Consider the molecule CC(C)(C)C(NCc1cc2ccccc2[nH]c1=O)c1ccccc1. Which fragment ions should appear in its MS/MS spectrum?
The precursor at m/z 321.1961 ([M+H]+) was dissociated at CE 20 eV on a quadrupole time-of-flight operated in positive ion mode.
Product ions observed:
- > 30 %: 105.0704	147.1175	158.0608	175.0873	321.1967
- 5–30 %: 91.0549
